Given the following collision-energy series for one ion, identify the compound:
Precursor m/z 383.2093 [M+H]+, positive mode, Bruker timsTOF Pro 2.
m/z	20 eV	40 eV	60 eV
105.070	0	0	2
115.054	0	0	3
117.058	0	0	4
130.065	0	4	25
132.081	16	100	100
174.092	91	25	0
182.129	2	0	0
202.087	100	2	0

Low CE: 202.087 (C12H12NO2+) most intense. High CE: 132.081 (C9H10N+) most intense.
Fragments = 202.087 C12H12NO2+, 174.092 C11H12NO+, 132.081 C9H10N+, 130.065 C9H8N+
Formula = C21H26N4O3
Smiles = c1cccc2c1CC(C(=O)N1CCN(Cc3cc(C)no3)CC1)N(C(C)=O)C2
